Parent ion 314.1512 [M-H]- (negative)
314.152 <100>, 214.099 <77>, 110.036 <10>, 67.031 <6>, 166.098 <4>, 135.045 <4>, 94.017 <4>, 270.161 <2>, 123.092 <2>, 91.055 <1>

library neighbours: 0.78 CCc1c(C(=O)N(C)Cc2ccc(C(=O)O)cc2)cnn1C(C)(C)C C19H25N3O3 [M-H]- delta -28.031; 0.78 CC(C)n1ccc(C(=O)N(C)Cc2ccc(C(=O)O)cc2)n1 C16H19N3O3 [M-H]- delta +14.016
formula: C17H21N3O3
smiles: CC(C)(C)n1cc(C(=O)NCCc2ccc(C(=O)O)cc2)cn1
name: 4-{2-[(1-tert-butyl-1H-pyrazol-4-yl)formamido]ethyl}benzoic acid
instrument: Bruker timsTOF Pro 2
collision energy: stepped 20/40/60 eV
ccs: 177.6
